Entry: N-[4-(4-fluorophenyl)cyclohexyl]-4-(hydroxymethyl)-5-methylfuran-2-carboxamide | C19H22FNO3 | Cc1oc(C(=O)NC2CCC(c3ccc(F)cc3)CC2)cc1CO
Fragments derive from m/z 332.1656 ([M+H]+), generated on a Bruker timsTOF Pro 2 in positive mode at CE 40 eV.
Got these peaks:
109.046 48
139.039 100
156.066 9
